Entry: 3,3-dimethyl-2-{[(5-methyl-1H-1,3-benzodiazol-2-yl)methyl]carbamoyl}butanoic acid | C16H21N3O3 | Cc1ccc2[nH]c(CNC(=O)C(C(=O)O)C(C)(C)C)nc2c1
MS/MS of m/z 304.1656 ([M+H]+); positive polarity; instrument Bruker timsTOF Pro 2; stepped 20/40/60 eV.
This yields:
91.055, 0.04
118.065, 0.09
145.076, 1.00 = C9H9N2+
162.103, 0.28 = C9H12N3+
188.082, 0.10 = C10H10N3O+
260.176, 0.21 = C15H22N3O+
286.155, 0.02 = C16H20N3O2+
304.166, 0.28 = C16H22N3O3+
Ion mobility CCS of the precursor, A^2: 176.5
